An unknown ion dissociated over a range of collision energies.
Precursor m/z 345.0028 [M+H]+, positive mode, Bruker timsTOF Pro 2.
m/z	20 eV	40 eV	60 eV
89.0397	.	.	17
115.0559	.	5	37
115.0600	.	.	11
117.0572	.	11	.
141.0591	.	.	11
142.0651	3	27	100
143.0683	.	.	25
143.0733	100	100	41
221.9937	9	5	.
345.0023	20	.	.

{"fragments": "89.0397 C7H5+", "formula": "C11H13BrN4O2S", "smiles": "Cc1cc(Br)ccc1-n1cc(CNS(C)(=O)=O)nn1"}
